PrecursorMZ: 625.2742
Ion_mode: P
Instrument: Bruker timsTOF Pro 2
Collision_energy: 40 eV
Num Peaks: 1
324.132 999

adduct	[2M+Na]+
formula	C16H19N3O3
fragments	324.132 C16H19N3NaO3+
